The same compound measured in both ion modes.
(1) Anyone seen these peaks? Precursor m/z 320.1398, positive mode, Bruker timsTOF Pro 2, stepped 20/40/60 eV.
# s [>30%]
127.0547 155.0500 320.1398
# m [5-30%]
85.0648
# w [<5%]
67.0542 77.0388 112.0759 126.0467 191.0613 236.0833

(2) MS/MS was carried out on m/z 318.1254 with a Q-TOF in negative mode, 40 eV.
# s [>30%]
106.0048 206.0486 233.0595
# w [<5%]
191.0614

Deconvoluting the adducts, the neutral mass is 319.1325 from 320.1398 as [M+H]+; 319.1327 from 318.1254 as [M-H]-.
Formula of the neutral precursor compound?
C19H17N3O2
What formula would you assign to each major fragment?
from the [M-H]- precursor, 206.0486 C13H6N2O-; 191.0614 C13H7N2-; 106.0048 C4N3O-
Proposed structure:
c1ccc(-c2nc(C#N)c(NCC3CCCO3)o2)c2ccccc12
